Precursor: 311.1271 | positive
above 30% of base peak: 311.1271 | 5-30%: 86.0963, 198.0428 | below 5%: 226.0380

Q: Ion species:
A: [M+H]+
Q: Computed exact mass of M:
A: 310.1197
Q: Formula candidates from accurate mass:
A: C14H19ClN4O2 (+0.5 ppm), C9H16F2N6O4 (-0.9 ppm), C17H20F2OS (-1.5 ppm), C12H24ClN2O3P (-4.8 ppm); 23 CHNOPSFCl formulas within 5 ppm
Q: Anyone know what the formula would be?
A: C14H19ClN4O2
Q: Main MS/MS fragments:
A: 226.0380 C9H9ClN3O2+; 198.0428 C8H9ClN3O+; 86.0963 C5H12N+
Q: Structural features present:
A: amide, piperidine, morpholine, pyrimidine, aryl chloride
Q: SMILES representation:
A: O=C(C1CN(c2ncc(Cl)cn2)CCO1)N1CCCCC1
Q: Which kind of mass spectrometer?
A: Orbitrap ID-X
Q: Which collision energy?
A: NCE 20%
